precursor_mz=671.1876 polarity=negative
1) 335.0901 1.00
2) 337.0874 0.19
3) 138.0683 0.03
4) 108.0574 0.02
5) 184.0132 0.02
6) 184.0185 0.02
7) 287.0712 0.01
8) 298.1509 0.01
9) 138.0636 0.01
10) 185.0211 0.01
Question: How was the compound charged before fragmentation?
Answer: [2M-H]-
Question: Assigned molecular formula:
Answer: C15H17ClN4O3
Question: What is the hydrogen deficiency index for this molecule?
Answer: 9
Question: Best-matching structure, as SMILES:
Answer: COc1ccc(C(=O)NCC2CCOC2c2ncn[nH]2)cc1Cl
Question: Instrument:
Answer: Bruker timsTOF Pro 2
Question: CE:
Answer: stepped 20/40/60 eV
Question: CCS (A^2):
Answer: 245.9
